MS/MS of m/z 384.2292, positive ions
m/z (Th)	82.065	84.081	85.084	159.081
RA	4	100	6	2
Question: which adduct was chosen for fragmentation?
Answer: [M+H]+
Question: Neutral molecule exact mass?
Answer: 383.2209
Question: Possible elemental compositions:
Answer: C17H32F3N3OS (+0.3 ppm), C22H29N3O3 (+2.7 ppm), C17H38ClN3S2 (+6.1 ppm), C15H34FN5OS2 (+7.9 ppm); 46 CHNOPSFCl formulas within 10 ppm
Question: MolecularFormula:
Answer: C22H29N3O3
Question: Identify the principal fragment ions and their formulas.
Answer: 84.081 C5H10N+; 82.065 C5H8N+
Question: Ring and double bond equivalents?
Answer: 10
Question: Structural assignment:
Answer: CCc1oc2ccccc2c1CC(=O)N1CCN(C(=O)C2CCCN2C)CC1
Question: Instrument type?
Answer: Bruker timsTOF Pro 2
Question: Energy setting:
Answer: 40 eV
Question: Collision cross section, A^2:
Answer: 183.8
